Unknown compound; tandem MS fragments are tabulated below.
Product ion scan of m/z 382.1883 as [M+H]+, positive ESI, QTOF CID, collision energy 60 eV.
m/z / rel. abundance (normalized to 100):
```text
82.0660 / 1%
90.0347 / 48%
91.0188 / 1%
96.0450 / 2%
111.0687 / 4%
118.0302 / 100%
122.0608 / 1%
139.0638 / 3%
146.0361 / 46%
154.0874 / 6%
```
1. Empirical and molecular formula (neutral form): C20H23N5O3
2. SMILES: COc1cc(NC2CCN(C(=O)c3ccc4[nH]nnc4c3)CC2)cc(OC)c1
